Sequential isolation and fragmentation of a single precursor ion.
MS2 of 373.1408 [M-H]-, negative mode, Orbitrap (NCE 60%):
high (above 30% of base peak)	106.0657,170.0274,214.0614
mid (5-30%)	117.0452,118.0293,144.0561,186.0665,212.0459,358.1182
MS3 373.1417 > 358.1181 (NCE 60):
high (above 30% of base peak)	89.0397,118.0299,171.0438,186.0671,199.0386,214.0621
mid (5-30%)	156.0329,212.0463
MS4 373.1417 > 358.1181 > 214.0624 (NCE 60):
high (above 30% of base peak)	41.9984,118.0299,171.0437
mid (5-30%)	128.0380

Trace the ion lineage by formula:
C20H17N6O2- -(CH3)-> C19H14N6O2- -(C8H6N3)-> C11H8N3O2-
Formula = C20H18N6O2
Smiles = COc1cccc(-c2cc(NC(=O)c3cccc(-n4cccn4)n3)n(C)n2)c1
